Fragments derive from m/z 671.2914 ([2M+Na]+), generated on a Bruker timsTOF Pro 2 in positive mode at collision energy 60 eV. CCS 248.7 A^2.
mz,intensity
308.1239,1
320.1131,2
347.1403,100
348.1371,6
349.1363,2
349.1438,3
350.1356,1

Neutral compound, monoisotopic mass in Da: 324.1508. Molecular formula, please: C16H24N2O3S.
